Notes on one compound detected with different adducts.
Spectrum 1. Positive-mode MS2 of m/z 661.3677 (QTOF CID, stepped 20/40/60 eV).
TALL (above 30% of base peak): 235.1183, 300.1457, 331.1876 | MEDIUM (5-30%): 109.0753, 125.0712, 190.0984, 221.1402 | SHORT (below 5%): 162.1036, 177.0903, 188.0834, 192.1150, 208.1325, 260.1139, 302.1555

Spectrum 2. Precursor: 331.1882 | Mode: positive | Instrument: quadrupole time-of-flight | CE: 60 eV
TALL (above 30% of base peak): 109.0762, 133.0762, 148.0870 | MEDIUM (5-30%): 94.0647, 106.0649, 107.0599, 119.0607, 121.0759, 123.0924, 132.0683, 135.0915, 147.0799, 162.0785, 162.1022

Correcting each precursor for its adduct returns 330.1802 from 661.3677 as [2M+H]+; 330.1809 from 331.1882 as [M+H]+.
{"formula": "C16H22N6O2", "fragments": "from the [M+H]+ precursor, 148.0870 C8H10N3+; 135.0915 C8H11N2+; 133.0762 C8H9N2+; 121.0759 C7H9N2+; 109.0762 C6H9N2+", "smiles": "Cc1c(C2C(NCc3nc(C4CC4)no3)CC(=O)N2C)cnn1C"}
